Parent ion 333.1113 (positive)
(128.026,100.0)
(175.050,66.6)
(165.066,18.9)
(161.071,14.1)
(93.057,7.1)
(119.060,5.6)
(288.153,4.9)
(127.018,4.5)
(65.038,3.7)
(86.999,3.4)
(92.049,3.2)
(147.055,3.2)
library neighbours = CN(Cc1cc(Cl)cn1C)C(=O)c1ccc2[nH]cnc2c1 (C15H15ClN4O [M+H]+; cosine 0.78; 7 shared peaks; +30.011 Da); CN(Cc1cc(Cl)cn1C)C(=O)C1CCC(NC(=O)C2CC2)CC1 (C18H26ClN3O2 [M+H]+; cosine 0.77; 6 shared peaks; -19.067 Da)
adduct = [M+H]+
formula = C16H17ClN4O2
precursor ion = C16H18ClN4O2+
fragments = 175.050 C9H7N2O2+; 128.026 C6H7ClN+; 93.057 C6H7N+
rdbe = 10
name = N-[(4-chloro-1-methyl-1H-pyrrol-2-yl)methyl]-N,3-dimethyl-2-oxo-2,3-dihydro-1H-1,3-benzodiazole-5-carboxamide
smiles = CN(Cc1cc(Cl)cn1C)C(=O)c1ccc2[nH]c(=O)n(C)c2c1
instrument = Orbitrap ID-X
collision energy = stepped or merged NCE 15/20/60
